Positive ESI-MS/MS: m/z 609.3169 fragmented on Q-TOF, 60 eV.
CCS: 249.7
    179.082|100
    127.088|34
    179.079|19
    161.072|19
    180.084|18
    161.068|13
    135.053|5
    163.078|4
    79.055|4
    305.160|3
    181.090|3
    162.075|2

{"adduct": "[2M+H]+", "formula": "C15H20N4O3", "fragments": "179.082 C9H11N2O2+, 161.072 C9H9N2O+, 127.088 C6H11N2O+", "smiles": "Cc1cc(CN(C)C(=O)c2n[nH]c3c2CC(C)OC3C)no1"}
